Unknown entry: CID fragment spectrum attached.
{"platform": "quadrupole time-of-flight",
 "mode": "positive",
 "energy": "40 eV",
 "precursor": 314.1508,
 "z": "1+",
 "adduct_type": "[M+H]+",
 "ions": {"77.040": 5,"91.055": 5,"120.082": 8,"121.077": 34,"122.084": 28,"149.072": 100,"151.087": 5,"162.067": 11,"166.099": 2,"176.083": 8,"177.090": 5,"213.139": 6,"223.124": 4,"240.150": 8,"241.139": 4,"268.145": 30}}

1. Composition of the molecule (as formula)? C17H19N3O3
2. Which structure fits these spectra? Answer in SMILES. CCc1nnc(C)cc1C(=O)NC(Cc1ccccc1)C(=O)O
